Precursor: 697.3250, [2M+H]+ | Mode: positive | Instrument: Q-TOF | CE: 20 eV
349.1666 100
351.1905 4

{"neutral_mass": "348.1598", "formula": "C17H21FN4O3", "fragments": "349.1666 C17H22FN4O3+"}
